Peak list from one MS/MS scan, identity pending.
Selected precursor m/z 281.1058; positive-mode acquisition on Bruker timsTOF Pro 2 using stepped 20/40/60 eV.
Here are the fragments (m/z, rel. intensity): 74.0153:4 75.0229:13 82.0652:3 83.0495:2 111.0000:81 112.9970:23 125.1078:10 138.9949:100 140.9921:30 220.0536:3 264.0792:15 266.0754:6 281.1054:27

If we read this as [M+H]+, the neutral should be 281.1058 - 1.0073 = 280.0985 Da.
Mass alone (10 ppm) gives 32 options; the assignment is C14H17ClN2O2, error +2.4 ppm, RDBE 7.
Peak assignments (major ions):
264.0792 C14H15ClNO2+, loss of ammonia (H3N)
220.0536 C12H11ClNO+, loss of C2H7NO
138.9949 C7H4ClO+, loss of C7H14N2O
125.1078 C7H13N2+, loss of C7H5ClO2
111.0000 C6H4Cl+, loss of C8H14N2O2
75.0229 C6H3+, loss of C8H15ClN2O2
74.0153 C6H2+, loss of C8H16ClN2O2
Substructures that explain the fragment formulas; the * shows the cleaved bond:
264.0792 *C(=O)CC1CCN(C(=O)c2cccc(Cl)c2)CC1
220.0536 *C1CCN(C(=O)c2cccc(Cl)c2)CC1
138.9949 *C(=O)c1cccc(Cl)c1
111.0000 *c1cccc(Cl)c1
Correct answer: NC(=O)CC1CCN(C(=O)c2cccc(Cl)c2)CC1 with formula C14H17ClN2O2
